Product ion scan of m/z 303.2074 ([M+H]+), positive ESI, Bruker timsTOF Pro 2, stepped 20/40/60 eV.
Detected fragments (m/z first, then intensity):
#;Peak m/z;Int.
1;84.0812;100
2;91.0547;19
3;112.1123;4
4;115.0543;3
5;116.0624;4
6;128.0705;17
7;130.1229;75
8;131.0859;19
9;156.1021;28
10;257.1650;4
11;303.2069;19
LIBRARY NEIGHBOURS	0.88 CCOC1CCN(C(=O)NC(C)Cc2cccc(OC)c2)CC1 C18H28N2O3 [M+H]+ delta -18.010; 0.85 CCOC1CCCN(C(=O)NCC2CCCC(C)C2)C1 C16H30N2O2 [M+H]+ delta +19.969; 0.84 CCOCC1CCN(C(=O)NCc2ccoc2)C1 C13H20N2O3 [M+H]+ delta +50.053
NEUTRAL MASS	302.1994
FORMULA	C18H26N2O2
PRECURSOR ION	C18H27N2O2+
DIAGNOSTIC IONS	91.0547 = benzyl/tropylium, 84.0812 = tetrahydropyridinium (piperidine type)
GROUPS	urea, benzene ring, piperidine
SMILES	CCOC1CCN(C(=O)NC2CCc3ccccc3C2)CC1
